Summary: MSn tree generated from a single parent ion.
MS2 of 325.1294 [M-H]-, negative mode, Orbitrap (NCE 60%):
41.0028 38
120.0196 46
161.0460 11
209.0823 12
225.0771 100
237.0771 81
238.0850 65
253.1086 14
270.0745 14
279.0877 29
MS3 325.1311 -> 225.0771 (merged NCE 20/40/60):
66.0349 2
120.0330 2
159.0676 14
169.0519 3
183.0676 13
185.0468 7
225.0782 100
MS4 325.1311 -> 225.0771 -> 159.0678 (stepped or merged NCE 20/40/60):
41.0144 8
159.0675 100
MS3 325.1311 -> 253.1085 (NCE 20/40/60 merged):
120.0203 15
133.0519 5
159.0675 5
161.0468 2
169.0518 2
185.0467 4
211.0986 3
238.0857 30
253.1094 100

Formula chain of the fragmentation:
C17H17N4O3- -(C5H8O2)-> C12H9N4O- -(C4H2O)-> C8H7N4-
C17H17N4O3- -(C3H4O2)-> C14H13N4O-
Based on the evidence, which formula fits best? C17H18N4O3
Resolved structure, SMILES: CCOC(=O)CCc1c(C)nc2nc(-c3ccccc3)[nH]n2c1=O
